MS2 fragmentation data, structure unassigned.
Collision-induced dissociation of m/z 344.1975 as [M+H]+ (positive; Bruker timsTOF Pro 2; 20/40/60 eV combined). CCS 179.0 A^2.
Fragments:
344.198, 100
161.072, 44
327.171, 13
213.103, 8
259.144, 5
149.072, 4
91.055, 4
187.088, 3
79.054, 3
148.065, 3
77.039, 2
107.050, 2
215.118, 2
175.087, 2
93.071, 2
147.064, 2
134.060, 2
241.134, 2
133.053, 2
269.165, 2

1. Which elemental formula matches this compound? C19H25N3O3
2. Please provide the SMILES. Cc1ccc2oc(N3CCC(CC4OCCC4C(N)=O)CC3)nc2c1
3. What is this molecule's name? (2R,3R)-2-{[1-(5-methyl-1,3-benzoxazol-2-yl)piperidin-4-yl]methyl}oxolane-3-carboxamide
